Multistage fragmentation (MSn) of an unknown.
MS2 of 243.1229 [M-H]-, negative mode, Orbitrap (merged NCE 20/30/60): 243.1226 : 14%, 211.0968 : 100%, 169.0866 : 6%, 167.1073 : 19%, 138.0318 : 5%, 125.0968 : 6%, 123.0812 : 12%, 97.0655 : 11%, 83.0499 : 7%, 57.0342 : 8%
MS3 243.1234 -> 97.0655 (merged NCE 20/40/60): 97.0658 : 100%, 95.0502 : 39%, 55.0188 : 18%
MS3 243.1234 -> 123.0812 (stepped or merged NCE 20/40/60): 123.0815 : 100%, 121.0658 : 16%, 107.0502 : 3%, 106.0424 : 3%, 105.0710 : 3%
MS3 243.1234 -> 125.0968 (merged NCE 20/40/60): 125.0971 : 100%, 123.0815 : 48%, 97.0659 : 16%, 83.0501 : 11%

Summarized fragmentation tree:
C12H19O5- -(C6H10O4)-> C6H9O-
C12H19O5- -(C4H8O4)-> C8H11O-
C12H19O5- -(C4H6O4)-> C8H13O-
{"formula": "C12H20O5", "class": "Medium-chain hydroxy acids and derivatives", "name": "8-hydroxy-3-methoxycarbonyl-2-methylidenenonanoic acid", "smiles": "C=C(C(=O)O)C(CCCCC(C)O)C(=O)OC", "reported_from": "Apiospora montagnei"}
